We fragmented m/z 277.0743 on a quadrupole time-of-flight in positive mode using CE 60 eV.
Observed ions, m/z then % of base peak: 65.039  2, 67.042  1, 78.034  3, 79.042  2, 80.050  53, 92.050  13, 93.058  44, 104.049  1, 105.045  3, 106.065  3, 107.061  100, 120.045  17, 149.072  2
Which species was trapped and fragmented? [M+H]+. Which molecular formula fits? C14H13ClN2O2. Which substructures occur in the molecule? amide; benzene ring; pyridine; aryl chloride. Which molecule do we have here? 2-(4-chlorophenoxy)-N-[(pyridin-3-yl)methyl]acetamide. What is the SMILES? O=C(COc1ccc(Cl)cc1)NCc1cccnc1.
